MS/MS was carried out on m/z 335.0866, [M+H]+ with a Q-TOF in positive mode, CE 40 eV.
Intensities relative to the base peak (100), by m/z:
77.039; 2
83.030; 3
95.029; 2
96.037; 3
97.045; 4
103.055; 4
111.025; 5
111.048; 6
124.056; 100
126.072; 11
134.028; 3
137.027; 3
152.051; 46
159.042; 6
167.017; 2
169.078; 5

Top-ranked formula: C16H15FN2O3S
What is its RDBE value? 10
Which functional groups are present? urea, benzene ring, aryl fluoride
Give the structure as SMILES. CN(C(=O)NC1CS(=O)(=O)c2ccccc21)c1ccc(F)cc1
